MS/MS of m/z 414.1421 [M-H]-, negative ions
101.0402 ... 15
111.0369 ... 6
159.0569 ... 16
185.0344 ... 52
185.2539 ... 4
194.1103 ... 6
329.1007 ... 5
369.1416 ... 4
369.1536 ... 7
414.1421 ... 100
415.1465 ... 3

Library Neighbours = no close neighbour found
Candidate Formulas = C20H31ClNO2PS (-1.9 ppm), C22H20F3N3O2 (-3.3 ppm), C19H26FNO6S (+7.0 ppm), C16H25N5O6S (-7.7 ppm); 144 CHNOPSFCl formulas within 10 ppm
Formula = C22H20F3N3O2
Fragments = 185.0344 C10H5N2O2-; 159.0569 C9H7N2O-; 101.0402 C8H5-
Smiles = O=C(Cc1n[nH]c(=O)c2ccccc12)N1CCCC(c2cccc(C(F)(F)F)c2)C1
Instrument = Bruker timsTOF Pro 2
Collision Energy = stepped 20/40/60 eV
Ccs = 218.6
